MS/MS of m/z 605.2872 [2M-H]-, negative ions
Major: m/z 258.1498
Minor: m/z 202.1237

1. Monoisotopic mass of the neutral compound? 303.1471
2. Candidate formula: C17H21NO4
3. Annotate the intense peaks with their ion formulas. 258.1498 C16H20NO2-
4. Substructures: carboxylic acid; amide; benzene ring
5. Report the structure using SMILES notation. O=C(O)Cc1ccc(NC(=O)C2CC2C2CCOCC2)cc1
6. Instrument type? Bruker timsTOF Pro 2
7. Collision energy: 60 eV
8. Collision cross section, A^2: 241.4
